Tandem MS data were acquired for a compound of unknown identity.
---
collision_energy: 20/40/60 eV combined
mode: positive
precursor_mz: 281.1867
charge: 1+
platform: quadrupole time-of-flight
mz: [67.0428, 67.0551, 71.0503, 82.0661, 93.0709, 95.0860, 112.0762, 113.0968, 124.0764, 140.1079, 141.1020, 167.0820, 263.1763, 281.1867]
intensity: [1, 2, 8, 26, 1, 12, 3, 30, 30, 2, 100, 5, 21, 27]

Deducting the [M+H]+ adduct from the precursor gives 281.1867 - 1.0073 = 280.1794 Da.
Note: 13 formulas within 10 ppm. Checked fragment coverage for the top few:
C8H24N8OS +0.2 ppm, 83%
C15H24N2O3 +2.6 ppm, 96%
C9H25N6O2P +6.3 ppm, 82%
The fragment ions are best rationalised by C15H24N2O3 (delta +2.6 ppm, RDBE 5).
Major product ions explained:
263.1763 C15H23N2O2+, loss of water (H2O)
141.1020 C7H13N2O+, loss of C8H12O2
124.0764 C7H10NO+, loss of C8H15NO2
113.0968 C7H13O+, loss of C8H12N2O2
82.0661 C5H8N+, loss of C10H17NO3
Pieces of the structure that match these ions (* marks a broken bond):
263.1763 *CCCC(C(=O)NCCc1c(C)noc1C)C(*)CC
141.1020 *NCCc1c(C)noc1C
124.0764 *CCc1c(C)noc1C
113.0968 *C1CCCOC1CC
Assigned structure CCC1OCCCC1C(=O)NCCc1c(C)noc1C; molecular formula C15H24N2O3.
